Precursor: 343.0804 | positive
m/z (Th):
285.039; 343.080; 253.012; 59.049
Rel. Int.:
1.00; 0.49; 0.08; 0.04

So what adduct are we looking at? [M+H]+
Which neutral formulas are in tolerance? C13H15ClN4O5 (+0.1 ppm), C9H19ClF3N2O4P (+2.4 ppm), C15H14N6S2 (+2.9 ppm), C7H15F5N6S2 (+3.3 ppm); 58 CHNOPSFCl formulas within 5 ppm
Which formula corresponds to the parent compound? C13H15ClN4O5
Propose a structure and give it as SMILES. O(C)c1cc(OC)nc(-n2ncc(OCCOC)c(Cl)c2=O)n1
Which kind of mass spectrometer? Orbitrap ID-X
CE: NCE 20
